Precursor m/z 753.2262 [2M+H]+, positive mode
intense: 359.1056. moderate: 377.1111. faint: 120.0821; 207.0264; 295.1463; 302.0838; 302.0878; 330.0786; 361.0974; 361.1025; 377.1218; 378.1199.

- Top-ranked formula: C18H20N2O5S
- Inferred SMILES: CNS(=O)(=O)c1ccc(CCC(=O)NCc2ccc(C(=O)O)cc2)cc1
- Which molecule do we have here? 4-({3-[4-(methylsulfamoyl)phenyl]propanamido}methyl)benzoic acid
- Instrument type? Bruker timsTOF Pro 2
- Which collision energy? 20/40/60 eV combined
- CCS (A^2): 253.6
